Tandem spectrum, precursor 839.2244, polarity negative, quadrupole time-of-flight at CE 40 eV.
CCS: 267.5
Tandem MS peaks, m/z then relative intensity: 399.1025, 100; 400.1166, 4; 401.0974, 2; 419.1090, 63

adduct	[2M-H]-
formula	C20H21FN2O5S
